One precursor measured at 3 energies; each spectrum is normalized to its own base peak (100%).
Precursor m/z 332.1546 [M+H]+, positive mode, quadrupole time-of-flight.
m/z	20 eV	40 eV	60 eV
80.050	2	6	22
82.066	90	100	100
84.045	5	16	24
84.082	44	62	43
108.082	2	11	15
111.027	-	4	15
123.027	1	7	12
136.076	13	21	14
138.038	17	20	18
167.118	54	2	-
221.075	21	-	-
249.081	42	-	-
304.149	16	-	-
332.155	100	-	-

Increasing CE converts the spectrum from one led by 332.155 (C16H22N5OS+) to one led by 82.066 (C5H8N+).
Question: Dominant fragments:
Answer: 249.081 C11H13N4OS+; 138.038 C7H8NS+; 123.027 C7H7S+; 111.027 C6H7S+; 84.082 C5H10N+; 84.045 C4H6NO+; 82.066 C5H8N+
Question: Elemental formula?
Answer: C16H21N5OS
Question: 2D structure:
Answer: Cc1c(C(=O)N2CCc3sccc3C2)nnn1C1CCNCC1
